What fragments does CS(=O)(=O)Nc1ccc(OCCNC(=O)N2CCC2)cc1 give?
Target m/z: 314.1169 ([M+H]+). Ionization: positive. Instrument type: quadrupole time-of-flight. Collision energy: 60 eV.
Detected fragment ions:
84.0454, 18 (C4H6NO+); 99.0560, 100 (C4H7N2O+); 108.0449, 4 (C6H6NO+); 109.0526, 3 (C6H7NO+); 127.0877, 28 (C6H11N2O+)
